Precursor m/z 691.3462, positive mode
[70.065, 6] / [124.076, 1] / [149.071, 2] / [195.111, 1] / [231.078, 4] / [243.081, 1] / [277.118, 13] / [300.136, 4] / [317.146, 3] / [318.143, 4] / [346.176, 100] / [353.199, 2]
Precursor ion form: [2M+H]+. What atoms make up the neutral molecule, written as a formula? C18H23N3O4. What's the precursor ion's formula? C36H47N6O8+. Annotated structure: CCOC(=O)Nc1cccc(NC(=O)C2CC(=O)N(C3CC3)C2)c1C. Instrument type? Bruker timsTOF Pro 2. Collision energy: 20/40/60 eV combined. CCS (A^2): 263.6.
